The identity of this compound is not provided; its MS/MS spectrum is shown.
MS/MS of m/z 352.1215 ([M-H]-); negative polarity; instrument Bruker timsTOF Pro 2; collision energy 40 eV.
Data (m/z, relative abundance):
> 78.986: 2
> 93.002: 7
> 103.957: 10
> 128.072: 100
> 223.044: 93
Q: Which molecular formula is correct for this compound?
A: C17H23NO5S
Q: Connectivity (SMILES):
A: CC1(C(=O)O)CCN(C(=O)CS(=O)(=O)CCCc2ccccc2)C1
